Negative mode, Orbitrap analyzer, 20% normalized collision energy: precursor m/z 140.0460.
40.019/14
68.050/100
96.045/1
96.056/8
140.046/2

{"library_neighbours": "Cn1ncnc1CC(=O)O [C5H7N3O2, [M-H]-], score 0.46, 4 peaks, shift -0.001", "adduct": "[M-H]-", "candidate_formulas": "C5H7N3O2 (-3.9 ppm)", "formula": "C5H7N3O2", "fragments": "96.056 C4H6N3-", "groups": "carboxylic acid", "name": "1-ETHYL-1H-1,2,3-TRIAZOLE-5-CARBOXYLIC ACID", "smiles": "CCn1nncc1C(=O)O"}
